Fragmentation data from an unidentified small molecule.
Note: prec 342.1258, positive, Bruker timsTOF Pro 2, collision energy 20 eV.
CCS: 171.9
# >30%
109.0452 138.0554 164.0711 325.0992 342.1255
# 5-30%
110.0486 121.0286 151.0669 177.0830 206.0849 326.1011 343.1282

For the [M+H]+ case the neutral comes to 342.1258 - 1.0073 = 341.1185 Da.
Formula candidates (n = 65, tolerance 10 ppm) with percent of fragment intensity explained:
C11H16FN9OS +0.8 ppm, 88%
C18H16FN3O3 +2.8 ppm, 88%
C18H19N3O2S -3.7 ppm, 88%
Equal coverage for C18H16FN3O3 and C18H19N3O2S in the MS/MS; the formula we report is C18H16FN3O3 (+2.8 ppm, RDBE 12).
Annotated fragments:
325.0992 C18H14FN2O3+, loss of ammonia (H3N)
206.0849 C11H11FN2O+, loss of C7H6NO2
164.0711 C9H10NO2+, loss of C9H7FN2O
151.0669 C8H8FN2+, loss of C10H9NO3
138.0554 C7H8NO2+, loss of C11H9FN2O
121.0286 C7H5O2+, loss of C11H12FN3O
109.0452 C7H6F+, loss of C11H11N3O3; fluorobenzyl
Cleavage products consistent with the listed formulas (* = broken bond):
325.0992 *C(=O)c1ccc(OC(C)c2nc(Cc3ccc(F)cc3)no2)cc1
206.0849 *C(C)c1nc(Cc2ccc(F)cc2)no1
164.0711 *C(C)Oc1ccc(C(N)=O)cc1
138.0554 *Oc1ccc(C(N)=O)cc1
The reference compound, CC(Oc1ccc(C(N)=O)cc1)c1nc(Cc2ccc(F)cc2)no1, has the formula C18H16FN3O3.
